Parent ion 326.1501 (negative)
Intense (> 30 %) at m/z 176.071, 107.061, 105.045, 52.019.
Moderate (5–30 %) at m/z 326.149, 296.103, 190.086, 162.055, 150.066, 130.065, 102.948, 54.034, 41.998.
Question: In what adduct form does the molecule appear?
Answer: [M-H]-
Question: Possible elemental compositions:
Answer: C12H22N7O2P (+0.4 ppm), C11H18FN9O2 (+1.9 ppm), C18H24ClF2N (+2.6 ppm), C18H21N3O3 (-2.8 ppm); 18 CHNOPSFCl formulas within 5 ppm
Question: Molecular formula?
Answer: C18H21N3O3
Question: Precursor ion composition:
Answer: C18H20N3O3-
Question: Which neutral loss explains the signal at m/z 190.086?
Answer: C7H8N2O
Question: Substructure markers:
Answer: 41.998 = cyanate
Question: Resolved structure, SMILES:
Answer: COc1cc2c(cc1OC)C(NC(=O)c1n[nH]c3c1CCC3)CC2
Question: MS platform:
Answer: Orbitrap ID-X
Question: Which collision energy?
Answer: NCE 45%
